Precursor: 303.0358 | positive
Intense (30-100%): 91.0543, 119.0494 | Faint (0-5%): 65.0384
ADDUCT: [M+H]+
NEUTRAL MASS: 302.0281
FORMULA: C15H11ClN2OS
GROUPS: amide; benzene ring; thiazole; aryl chloride
SMILES: Cc1ccccc1C(=O)Nc1nc2ccc(Cl)cc2s1
INSTRUMENT: Bruker timsTOF Pro 2
COLLISION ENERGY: 40 eV
CCS: 168.5
